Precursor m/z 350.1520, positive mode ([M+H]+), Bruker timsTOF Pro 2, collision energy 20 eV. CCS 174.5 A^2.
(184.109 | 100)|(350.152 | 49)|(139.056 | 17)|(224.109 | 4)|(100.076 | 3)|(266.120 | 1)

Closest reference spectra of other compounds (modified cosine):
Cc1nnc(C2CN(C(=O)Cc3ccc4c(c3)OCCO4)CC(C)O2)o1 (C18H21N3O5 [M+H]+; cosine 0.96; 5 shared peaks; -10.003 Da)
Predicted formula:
C17H20FN3O4
Write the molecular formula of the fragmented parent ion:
C17H21FN3O4+
Functional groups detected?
amide, methoxy, benzene ring, morpholine, aryl fluoride
Which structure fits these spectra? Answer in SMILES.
N1(C(=O)Cc2cc(F)ccc2OC)CC(C)OC(c2nnc(C)o2)C1
Name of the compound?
2-(5-fluoro-2-methoxyphenyl)-1-[(2R,6R)-2-methyl-6-(5-methyl-1,3,4-oxadiazol-2-yl)morpholin-4-yl]ethan-1-one
